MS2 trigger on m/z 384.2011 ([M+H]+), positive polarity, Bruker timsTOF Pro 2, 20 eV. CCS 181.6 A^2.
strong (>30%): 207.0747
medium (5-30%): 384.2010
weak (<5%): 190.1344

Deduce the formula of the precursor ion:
C18H25F3N5O+
Which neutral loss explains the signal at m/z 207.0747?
C10H15N3
Which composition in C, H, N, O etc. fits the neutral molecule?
C18H24F3N5O
How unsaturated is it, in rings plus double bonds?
8
Can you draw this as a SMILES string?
Cc1nn(C)c(OCC(F)(F)F)c1CN1CCC(CNc2ccccn2)C1
